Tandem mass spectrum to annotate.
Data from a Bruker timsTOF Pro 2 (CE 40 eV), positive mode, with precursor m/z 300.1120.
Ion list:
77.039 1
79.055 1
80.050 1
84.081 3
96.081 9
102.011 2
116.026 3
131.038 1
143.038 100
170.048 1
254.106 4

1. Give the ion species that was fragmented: [M+H]+
2. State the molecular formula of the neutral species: C13H18ClN3O3
3. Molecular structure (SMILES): Cc1nn(CC(=O)NC2(C(=O)O)CCCC2)c(C)c1Cl
4. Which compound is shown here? 1-[2-(4-chloro-3,5-dimethyl-1H-pyrazol-1-yl)acetamido]cyclopentane-1-carboxylic acid
